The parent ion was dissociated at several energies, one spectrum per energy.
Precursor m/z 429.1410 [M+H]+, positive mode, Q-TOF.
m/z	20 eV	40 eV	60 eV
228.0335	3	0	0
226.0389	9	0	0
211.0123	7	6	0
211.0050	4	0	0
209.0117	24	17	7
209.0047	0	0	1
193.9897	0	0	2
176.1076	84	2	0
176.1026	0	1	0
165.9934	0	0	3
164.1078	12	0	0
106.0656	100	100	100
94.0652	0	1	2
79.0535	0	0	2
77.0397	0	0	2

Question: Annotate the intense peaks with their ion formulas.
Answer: 176.1076 C11H14NO+, 164.1078 C10H14NO+, 106.0656 C7H8N+
Question: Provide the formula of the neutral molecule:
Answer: C20H21ClN6O3
Question: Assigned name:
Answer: 5-chloro-2-methoxy-N-{[4-(2-methylpropanamido)phenyl]methyl}-4-(1H-1,2,3,4-tetrazol-1-yl)benzamide
Question: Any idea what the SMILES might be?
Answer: COc1cc(-n2cnnn2)c(Cl)cc1C(=O)NCc1ccc(NC(=O)C(C)C)cc1
